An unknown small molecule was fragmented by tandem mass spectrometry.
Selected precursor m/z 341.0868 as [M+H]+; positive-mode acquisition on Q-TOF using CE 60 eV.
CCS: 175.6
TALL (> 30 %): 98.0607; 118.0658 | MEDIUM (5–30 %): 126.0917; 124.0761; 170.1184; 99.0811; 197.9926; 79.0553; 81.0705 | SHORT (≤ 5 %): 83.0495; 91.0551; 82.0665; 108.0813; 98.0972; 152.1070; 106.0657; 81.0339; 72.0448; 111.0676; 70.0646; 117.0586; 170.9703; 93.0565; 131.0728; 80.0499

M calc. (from [M+H]+): 341.0868 - 1.0073 = 340.0795 Da
The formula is C15H21BrN2O2 (+2.6 ppm, RDBE 6).
Formulas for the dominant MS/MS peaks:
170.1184 C9H16NO2+, loss of C6H6BrN
126.0917 C7H12NO+, loss of C8H10BrNO
124.0761 C7H10NO+, loss of C8H12BrNO
118.0658 C8H8N+, loss of C7H14BrNO2
98.0607 C5H8NO+, loss of C10H14BrNO
Fragment-to-structure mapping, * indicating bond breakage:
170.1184 *CCNC(=O)C1CCCOC1C
118.0658 *CCNc1cccc(*)c1
ID: c1c(Br)cccc1NCCNC(=O)C1CCCOC1C  FORMULA: C15H21BrN2O2
